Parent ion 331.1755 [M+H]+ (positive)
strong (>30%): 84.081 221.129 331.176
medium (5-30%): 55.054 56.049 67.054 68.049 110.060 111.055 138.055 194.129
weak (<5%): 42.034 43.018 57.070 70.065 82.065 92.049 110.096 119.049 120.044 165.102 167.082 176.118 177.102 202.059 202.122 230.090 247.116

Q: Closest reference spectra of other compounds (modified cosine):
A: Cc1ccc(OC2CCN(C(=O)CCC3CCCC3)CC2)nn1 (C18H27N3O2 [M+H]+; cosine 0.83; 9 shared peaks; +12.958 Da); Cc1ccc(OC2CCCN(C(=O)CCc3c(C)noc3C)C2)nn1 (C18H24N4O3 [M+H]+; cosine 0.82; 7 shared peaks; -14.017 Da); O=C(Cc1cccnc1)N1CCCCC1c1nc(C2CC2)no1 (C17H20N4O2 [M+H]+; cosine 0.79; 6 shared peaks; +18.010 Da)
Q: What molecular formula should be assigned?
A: C17H22N4O3
Q: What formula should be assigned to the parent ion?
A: C17H23N4O3+
Q: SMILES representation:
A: O=C(Cc1c(C)noc1C)N1CCC(COc2ccc(C)nn2)C1
Q: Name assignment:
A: 2-(3,5-dimethyl-1,2-oxazol-4-yl)-1-(3-{[(6-methylpyridazin-3-yl)oxy]methyl}pyrrolidin-1-yl)ethan-1-one
Q: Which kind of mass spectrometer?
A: Orbitrap ID-X
Q: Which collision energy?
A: NCE 20/30/45/60 merged
